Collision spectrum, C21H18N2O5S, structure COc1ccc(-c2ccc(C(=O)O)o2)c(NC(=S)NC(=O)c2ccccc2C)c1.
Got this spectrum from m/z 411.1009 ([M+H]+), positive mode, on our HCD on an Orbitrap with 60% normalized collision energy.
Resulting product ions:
91.0539 | 56 = C7H7+; 93.0696 | 14 = C7H9+; 107.0488 | 3 = C7H7O+;
109.0645 | 17 = C7H9O+; 119.0489 | 100 = C8H7O+; 136.0755 | 5 = C8H10NO+;
160.0756 | 4 = C10H10NO+; 202.0322 | 9 = C11H8NOS+
